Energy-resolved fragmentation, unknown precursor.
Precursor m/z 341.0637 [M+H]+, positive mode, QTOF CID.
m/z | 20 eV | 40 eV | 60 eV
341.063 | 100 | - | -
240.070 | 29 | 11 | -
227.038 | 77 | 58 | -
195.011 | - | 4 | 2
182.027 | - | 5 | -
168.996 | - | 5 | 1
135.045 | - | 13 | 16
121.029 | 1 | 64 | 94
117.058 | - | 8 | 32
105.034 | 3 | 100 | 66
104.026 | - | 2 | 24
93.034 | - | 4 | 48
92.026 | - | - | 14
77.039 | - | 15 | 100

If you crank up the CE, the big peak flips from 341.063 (C14H17N2O4S2+) to 77.039 (C6H5+).
formula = C14H16N2O4S2
smiles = COCCS(=O)(=O)c1ccc(C(=O)N(C)c2nccs2)cc1
